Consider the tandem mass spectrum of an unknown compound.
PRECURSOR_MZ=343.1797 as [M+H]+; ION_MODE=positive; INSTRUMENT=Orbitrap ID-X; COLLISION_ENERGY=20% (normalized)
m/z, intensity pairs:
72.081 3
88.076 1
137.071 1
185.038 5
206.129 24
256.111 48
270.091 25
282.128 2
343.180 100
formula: C15H26N4O3S
smiles: CCN(CC)S(=O)(=O)c1ccc(N2CCN(CCO)CC2)nc1
